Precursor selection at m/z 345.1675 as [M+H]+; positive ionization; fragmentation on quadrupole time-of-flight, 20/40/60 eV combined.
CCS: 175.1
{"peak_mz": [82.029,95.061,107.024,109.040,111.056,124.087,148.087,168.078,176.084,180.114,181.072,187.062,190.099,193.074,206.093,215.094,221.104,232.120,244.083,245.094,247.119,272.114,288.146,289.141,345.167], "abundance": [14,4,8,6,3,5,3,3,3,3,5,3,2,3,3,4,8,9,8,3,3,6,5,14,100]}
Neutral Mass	344.1597
Precursor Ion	C16H21N6O3+
Fragments	289.141 C13H17N6O2+; 232.120 C11H14N5O+; 221.104 C10H13N4O2+; 107.024 C5H3N2O+; 82.029 C4H4NO+
Formula	C16H20N6O3
Rdbe	10
Groups	aniline nitrogen, nitrile, piperidine, pyrimidine
Smiles	CCc1nc(C2CCCN(c3c(C#N)c(=O)n(C)c(=O)n3C)C2)no1
